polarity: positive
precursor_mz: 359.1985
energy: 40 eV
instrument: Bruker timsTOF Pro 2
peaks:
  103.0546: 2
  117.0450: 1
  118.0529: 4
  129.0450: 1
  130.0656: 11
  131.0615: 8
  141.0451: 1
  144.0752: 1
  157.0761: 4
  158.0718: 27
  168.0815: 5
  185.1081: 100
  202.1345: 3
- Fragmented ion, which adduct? [M+H]+
- Formula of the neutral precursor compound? C21H22N6
- Key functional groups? secondary amine, aniline nitrogen, nitrile, benzene ring, pyridine, piperidine, pyrazole
- Putative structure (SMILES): N#Cc1ccccc1N1CCCC(NCc2c[nH]nc2-c2cccnc2)C1
